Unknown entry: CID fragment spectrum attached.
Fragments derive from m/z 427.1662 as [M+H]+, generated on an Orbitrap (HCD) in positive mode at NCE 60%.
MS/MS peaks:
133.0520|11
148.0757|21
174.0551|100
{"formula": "C23H23FN2O5", "smiles": "COc1ccc2c(c1)c(C(=O)Nc1cc(C(=O)OC(C)(C)C)ccc1F)cn2C(C)=O", "name": "CBP/p300-IN-1"}
